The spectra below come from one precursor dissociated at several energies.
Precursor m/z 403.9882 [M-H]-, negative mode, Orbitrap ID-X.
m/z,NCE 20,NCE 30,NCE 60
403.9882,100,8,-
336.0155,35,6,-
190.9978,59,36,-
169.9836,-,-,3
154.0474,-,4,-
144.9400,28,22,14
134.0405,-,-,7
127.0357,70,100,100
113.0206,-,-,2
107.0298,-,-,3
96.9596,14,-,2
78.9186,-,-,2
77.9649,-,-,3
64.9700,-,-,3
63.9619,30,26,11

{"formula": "C14H14BrF2N3O2S", "smiles": "O=S(=O)(Cc1cc(F)ccc1F)N1CC(Cn2cc(Br)cn2)C1"}
